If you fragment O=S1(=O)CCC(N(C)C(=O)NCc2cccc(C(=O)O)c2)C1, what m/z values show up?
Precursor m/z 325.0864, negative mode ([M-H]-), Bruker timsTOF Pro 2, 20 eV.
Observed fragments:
strong (>30%): 207.077 [C10H11N2O3-]
medium (5-30%): 163.088 [C9H11N2O-] 176.035 [C9H6NO3-] 325.088 [C14H17N2O5S-]
